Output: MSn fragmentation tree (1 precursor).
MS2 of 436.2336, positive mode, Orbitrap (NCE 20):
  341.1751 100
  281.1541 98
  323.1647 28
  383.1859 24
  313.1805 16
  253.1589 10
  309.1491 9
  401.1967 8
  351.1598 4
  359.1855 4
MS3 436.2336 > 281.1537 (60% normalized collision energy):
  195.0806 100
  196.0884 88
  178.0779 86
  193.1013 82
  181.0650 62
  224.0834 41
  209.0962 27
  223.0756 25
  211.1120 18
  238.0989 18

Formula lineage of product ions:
C23H34NO7+ -(C4H13NO5)-> C19H21O2+
What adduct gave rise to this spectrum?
[M+NH4]+
Predicted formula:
C23H30O7
Annotated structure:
c1(O)cc(C(C)C)cc2c1C1(C)C(=O)CCC(C)(C(=O)OC)C1C(OC(C)=O)C2O
